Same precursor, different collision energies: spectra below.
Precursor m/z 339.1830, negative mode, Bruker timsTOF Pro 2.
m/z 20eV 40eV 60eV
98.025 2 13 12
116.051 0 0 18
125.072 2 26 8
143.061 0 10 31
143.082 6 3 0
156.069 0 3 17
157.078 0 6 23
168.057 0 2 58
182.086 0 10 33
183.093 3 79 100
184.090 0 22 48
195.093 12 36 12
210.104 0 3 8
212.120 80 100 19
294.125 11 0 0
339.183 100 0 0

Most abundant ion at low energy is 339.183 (C19H23N4O2-); at high energy it is 183.093 (C12H11N2-).
{"adduct": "[M-H]-", "fragments": "294.125 C17H16N3O2-, 212.120 C13H14N3-, 195.093 C13H11N2-, 184.090 C11H10N3-, 183.093 C12H11N2-, 182.086 C12H10N2-, 168.057 C10H6N3-, 157.078 C10H9N2-", "formula": "C19H24N4O2", "smiles": "CCNC(=O)CCC(=O)N1CCCC1c1nc(-c2ccccc2)c[nH]1"}
